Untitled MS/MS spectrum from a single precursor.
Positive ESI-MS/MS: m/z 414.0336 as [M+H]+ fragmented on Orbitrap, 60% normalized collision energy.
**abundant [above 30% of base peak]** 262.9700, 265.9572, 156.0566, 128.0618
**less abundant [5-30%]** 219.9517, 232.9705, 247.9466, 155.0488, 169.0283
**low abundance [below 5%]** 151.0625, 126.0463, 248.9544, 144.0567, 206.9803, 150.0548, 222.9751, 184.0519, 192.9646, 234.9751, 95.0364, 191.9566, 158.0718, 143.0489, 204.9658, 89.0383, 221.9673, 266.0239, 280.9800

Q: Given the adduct [M+H]+, what is the neutral mass? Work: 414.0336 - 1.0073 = 413.0263 Da.
Allowing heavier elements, C20H16BrNO4 fits at +0.1 ppm (RDBE 13).
Assigned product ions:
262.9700 C12H8BrO2+, loss of C8H9NO2
247.9466 C11H5BrO2+, loss of C9H12NO2
219.9517 C10H5BrO+, loss of C10H12NO3
156.0566 C11H8O+, loss of C9H9BrNO3
128.0618 C10H8+, loss of C10H9BrNO4
Bond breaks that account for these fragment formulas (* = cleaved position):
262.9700 *C(=O)c1cc2ccccc2c(Br)c1OC
247.9466 *Oc1c(C(*)=O)cc2ccccc2c1Br
219.9517 *Oc1c(*)cc2ccccc2c1Br
156.0566 *c1cc2ccccc2c(*)c1OC
Final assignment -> 4-bromo-N-(2,3-dihydro-1,4-benzodioxin-6-yl)-3-methoxynaphthalene-2-carboxamide, C20H16BrNO4, COc1c(C(=O)Nc2ccc3c(c2)OCCO3)cc2ccccc2c1Br
